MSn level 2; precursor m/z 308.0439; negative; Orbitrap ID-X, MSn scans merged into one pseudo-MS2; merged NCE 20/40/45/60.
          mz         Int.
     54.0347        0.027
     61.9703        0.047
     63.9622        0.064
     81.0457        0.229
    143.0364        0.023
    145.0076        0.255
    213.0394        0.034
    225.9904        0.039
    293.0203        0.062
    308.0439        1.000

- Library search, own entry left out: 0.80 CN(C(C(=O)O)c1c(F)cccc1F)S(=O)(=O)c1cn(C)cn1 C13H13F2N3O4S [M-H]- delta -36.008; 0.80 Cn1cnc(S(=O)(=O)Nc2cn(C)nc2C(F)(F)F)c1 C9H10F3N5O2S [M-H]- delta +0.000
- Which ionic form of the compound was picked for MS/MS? [M-H]-
- Anyone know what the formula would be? C9H10F3N5O2S
- What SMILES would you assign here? Cn1cc(S(=O)(=O)Nc2cn(C)nc2C(F)(F)F)cn1
